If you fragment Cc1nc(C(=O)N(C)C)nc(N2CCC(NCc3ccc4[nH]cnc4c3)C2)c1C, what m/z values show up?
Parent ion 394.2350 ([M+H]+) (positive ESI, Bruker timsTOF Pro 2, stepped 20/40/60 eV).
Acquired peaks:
131.061 37 C8H7N2+
163.099 17 C8H11N4+
174.103 3 C10H12N3+
191.130 8 C10H15N4+
219.125 3 C11H15N4O+
247.156 4 C13H19N4O+
264.182 100 C13H22N5O+
394.235 31 C21H28N7O+
Collision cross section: 189.2
